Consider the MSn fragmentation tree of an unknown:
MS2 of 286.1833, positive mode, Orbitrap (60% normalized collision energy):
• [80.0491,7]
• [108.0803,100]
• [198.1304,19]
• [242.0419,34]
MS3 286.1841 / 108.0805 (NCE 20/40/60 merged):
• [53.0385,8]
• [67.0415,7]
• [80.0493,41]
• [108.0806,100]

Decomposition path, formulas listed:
C14H28NO3Si+, minus C7H18O3Si gives C7H10N+
1. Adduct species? [M+H]+
2. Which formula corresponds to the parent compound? C14H27NO3Si
3. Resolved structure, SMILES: CC(C)OC(=O)C12CCCN1CC(O[Si](C)(C)C)C2
